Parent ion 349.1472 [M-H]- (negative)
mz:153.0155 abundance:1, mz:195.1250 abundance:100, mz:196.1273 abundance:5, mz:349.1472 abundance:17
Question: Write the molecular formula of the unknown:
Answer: C17H20F2N4O2
Question: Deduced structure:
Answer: COCc1n[nH]c(C2CCCCN2C(=O)Cc2cc(F)ccc2F)n1
Question: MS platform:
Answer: Bruker timsTOF Pro 2
Question: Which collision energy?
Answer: 20 eV
Question: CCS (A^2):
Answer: 183.7
